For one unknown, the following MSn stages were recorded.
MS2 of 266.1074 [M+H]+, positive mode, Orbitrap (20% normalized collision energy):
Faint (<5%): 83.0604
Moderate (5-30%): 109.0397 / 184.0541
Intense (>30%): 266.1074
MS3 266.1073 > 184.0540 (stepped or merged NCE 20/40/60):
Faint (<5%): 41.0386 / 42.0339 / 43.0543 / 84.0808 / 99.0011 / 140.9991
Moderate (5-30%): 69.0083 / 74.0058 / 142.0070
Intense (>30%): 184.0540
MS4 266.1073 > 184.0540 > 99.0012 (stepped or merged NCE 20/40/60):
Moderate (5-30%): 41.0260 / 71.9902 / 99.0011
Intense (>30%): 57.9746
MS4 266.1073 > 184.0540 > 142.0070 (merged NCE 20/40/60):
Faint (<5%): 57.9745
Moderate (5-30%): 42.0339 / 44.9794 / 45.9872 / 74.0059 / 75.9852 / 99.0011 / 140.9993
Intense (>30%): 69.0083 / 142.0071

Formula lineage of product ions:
C11H16N5OS+ -(C4H6N2)-> C7H10N3OS+ -(C4H7NO)-> C3H3N2S+
C11H16N5OS+ -(C4H6N2)-> C7H10N3OS+ -(C3H6)-> C4H4N3OS+
Formula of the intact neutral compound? C11H15N5OS. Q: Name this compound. 1-methyl-N-[5-(2-methylpropyl)-1,3,4-thiadiazol-2-yl]-1H-pyrazole-5-carboxamide. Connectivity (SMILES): CC(C)Cc1nnc(NC(=O)c2ccnn2C)s1.
